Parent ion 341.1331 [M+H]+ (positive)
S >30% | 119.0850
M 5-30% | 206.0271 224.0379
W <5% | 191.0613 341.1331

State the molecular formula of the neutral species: C19H20N2O2S. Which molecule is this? N-[(2,5-DIMETHYLPHENYL)METHYL]-2,5-DIMETHYL-4-OXO-4H,5H-THIENO[3,2-C]PYRIDINE-3-CARBOXAMIDE. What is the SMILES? Cc1ccc(C)c(CNC(=O)c2c(C)sc3ccn(C)c(=O)c23)c1. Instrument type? Orbitrap ID-X. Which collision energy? NCE 30%.
